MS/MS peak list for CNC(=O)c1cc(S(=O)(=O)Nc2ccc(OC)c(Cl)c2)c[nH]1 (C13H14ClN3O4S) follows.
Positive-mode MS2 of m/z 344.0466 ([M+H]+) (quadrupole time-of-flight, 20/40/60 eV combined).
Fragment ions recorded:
mass/charge,Relative,ion
156.0215,100,C7H7ClNO+
142.0058,28,C6H5ClNO+
106.0289,22,C6H4NO+
124.0634,20,
94.0291,19,C5H4NO+
344.0458,14,C13H15ClN3O4S+
80.0135,12,
93.0212,8,
313.0052,8,C12H10ClN2O4S+
114.0109,5,C5H5ClN+
78.0340,5,C5H4N+
67.0421,2,C4H5N+
